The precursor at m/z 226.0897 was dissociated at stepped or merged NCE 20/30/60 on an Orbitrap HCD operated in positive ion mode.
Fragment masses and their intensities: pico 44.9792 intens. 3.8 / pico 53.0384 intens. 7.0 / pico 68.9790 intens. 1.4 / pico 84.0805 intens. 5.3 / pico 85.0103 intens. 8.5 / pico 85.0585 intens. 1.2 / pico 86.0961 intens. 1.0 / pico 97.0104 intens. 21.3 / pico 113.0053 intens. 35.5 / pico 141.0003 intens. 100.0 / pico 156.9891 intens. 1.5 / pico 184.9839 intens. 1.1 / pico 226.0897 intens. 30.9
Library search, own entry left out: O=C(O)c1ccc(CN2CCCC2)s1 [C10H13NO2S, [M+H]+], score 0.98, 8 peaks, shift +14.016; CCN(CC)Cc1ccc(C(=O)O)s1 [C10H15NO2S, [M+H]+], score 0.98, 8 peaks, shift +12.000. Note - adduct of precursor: [M+H]+. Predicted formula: C11H15NO2S. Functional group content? carboxylic acid; tertiary amine; piperidine; thiophene. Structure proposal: s1c(CN2CCCCC2)ccc1C(=O)O.
